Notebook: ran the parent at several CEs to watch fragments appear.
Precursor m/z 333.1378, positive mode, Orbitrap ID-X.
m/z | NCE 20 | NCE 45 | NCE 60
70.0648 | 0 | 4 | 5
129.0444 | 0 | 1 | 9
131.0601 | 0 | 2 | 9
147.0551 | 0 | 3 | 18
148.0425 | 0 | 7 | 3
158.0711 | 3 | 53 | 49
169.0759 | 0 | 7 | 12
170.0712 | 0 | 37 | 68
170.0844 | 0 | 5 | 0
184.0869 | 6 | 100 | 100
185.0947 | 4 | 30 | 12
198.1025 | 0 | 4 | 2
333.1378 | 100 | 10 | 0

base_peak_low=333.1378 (C16H21N4O2S+); base_peak_high=184.0869 (C11H10N3+)
ADDUCT	[M+H]+
FORMULA	C16H20N4O2S
SMILES	CN(CC1CN(c2cnc3ccccc3n2)C1)S(=O)(=O)C1CC1
